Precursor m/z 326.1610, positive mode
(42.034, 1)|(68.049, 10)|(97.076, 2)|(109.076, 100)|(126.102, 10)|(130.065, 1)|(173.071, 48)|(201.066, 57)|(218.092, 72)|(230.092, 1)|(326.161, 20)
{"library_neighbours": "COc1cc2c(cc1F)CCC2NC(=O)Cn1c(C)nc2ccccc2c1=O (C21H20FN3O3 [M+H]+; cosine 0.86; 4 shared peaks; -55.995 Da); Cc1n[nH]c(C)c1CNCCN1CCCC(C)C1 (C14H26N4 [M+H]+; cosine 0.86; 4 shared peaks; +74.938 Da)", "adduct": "[M+H]+", "formula": "C17H19N5O2", "groups": "amide, benzene ring, pyrazole, pyrimidine", "smiles": "Cc1n[nH]c(C)c1CNC(=O)CCc1nc(=O)c2ccccc2[nH]1", "instrument": "Orbitrap ID-X", "collision_energy": "stepped or merged NCE 15/20/60"}
